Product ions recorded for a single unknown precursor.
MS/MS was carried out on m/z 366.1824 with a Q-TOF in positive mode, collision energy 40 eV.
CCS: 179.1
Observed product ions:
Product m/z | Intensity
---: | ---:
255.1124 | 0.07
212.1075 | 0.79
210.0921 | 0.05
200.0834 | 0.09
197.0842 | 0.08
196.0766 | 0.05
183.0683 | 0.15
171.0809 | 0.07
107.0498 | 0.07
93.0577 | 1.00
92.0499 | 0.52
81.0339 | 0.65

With [M+H]+ as the ion type, we get M = 366.1824 - 1.0073 = 365.1751.
Of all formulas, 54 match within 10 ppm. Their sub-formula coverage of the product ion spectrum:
C14H23N9OS +1.4 ppm, 100%
C21H23N3O3 +3.2 ppm, 100%
C15H24N7O2P +6.1 ppm, 100%
Fragment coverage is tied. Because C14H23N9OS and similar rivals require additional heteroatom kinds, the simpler C21H23N3O3 is chosen (+3.2 ppm; RDBE 12).
Explaining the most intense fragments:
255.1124 C15H15N2O2+, loss of C6H9NO
212.1075 C14H14NO+, loss of C7H10N2O2
197.0842 C13H11NO+, loss of C8H13N2O2
196.0766 C13H10NO+, loss of C8H14N2O2
183.0683 C12H9NO+, loss of C9H15N2O2
107.0498 C7H7O+, loss of C14H17N3O2
93.0577 C6H7N+, loss of C15H17N2O3
92.0499 C6H6N+, loss of C15H18N2O3
81.0339 C5H5O+, loss of C16H19N3O2
Structural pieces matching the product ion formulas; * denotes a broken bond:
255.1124 *C(=O)NC(C)c1cccc(OCc2ccccn2)c1
212.1075 *C(C)c1cccc(OCc2ccccn2)c1
197.0842 *C(*)c1cccc(OCc2ccccn2)c1
196.0766 *C(*)c1cccc(OCc2ccccn2)c1
It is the C21H23N3O3 compound drawn as CC(NC(=O)N(C)Cc1ccco1)c1cccc(OCc2ccccn2)c1.
